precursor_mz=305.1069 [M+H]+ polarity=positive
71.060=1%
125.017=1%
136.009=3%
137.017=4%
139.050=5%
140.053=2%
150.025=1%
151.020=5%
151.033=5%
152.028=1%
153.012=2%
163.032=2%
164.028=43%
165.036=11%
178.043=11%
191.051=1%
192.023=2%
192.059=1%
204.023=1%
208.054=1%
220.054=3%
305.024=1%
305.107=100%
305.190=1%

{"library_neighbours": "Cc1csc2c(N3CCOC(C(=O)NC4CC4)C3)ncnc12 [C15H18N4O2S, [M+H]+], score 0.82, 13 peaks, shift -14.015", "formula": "C14H16N4O2S", "precursor_ion": "C14H17N4O2S+", "fragments": "178.043 C8H8N3S+, 165.036 C7H7N3S+, 164.028 C7H6N3S+, 151.020 C6H5N3S+, 139.050 C6H7N2O2+, 137.017 C6H5N2S+", "smiles": "O=C(NC1CC1)C1CN(c2nc3cnccc3s2)CCO1", "instrument": "Orbitrap ID-X", "collision_energy": "NCE 20/60 merged"}
